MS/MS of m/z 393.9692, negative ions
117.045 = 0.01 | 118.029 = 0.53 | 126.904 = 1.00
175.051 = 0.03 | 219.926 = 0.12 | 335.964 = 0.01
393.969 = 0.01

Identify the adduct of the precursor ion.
[M-H]-
Neutral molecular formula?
C14H10IN3O3
What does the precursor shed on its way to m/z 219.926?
C9H6N2O2
What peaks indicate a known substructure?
126.904 = iodide
Please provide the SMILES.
N#Cc1ccccc1OCC(=O)NN=Cc1ccc(I)o1
Instrument:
Orbitrap ID-X
Collision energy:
NCE 20%
